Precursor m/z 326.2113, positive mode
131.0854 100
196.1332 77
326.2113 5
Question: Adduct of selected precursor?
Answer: [M+H]+
Question: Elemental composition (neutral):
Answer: C21H27NO2
Question: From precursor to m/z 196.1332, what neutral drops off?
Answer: C10H10
Question: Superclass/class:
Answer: Benzenoids > Tetralins
Question: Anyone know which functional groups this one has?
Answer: alcohol, secondary amine, benzene ring
Question: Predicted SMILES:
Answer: CCc1ccccc1OCC(O)CNC1CCCc2ccccc21
Question: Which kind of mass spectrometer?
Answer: Orbitrap ID-X
Question: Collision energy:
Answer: 15% (normalized)
